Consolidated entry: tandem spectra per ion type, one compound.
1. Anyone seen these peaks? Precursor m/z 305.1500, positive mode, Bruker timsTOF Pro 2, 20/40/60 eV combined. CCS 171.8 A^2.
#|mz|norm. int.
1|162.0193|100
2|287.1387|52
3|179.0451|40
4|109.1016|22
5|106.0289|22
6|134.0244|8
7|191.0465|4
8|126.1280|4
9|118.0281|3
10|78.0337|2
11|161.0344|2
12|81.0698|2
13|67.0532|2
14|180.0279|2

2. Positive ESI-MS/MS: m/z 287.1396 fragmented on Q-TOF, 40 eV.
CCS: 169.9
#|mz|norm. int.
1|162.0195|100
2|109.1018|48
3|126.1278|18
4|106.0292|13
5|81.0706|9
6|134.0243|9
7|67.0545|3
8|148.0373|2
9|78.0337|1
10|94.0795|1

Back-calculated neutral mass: 304.1427 from 305.1500 as [M+H]+, 304.1429 from 287.1396 as [M+H-H2O]+.
Give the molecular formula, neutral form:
C16H20N2O4
What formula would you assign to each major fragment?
from the [M+H-H2O]+ precursor, 162.0195 C8H4NO3+, 126.1278 C8H16N+, 109.1018 C8H13+, 106.0292 C6H4NO+, 81.0706 C6H9+
Elucidated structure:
CC1CCC(O)(CNC(=O)c2cccc3oc(=O)[nH]c23)CC1
